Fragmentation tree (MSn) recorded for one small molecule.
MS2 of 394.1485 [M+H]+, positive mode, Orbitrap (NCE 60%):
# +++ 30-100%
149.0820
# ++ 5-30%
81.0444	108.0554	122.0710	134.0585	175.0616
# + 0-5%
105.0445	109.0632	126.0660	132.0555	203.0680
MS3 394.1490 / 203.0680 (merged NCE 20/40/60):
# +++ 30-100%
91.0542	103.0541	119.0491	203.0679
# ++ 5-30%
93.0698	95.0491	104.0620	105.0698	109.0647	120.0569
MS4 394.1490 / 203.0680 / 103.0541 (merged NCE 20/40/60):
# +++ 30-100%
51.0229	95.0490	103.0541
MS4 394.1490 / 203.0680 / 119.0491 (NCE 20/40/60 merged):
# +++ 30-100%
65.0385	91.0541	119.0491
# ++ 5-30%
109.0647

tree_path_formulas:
C18H19F3N5O2+, minus C8H9N5O gives C10H10F3O+, minus C2H3F3O gives C8H7+
C18H19F3N5O2+, minus C8H9N5O gives C10H10F3O+, minus C2H3F3 gives C8H7O+
{"formula": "C18H18F3N5O2", "smiles": "Cc1cc2nccc(NC(=O)NCc3ccc(COCC(F)(F)F)cc3)n2n1"}
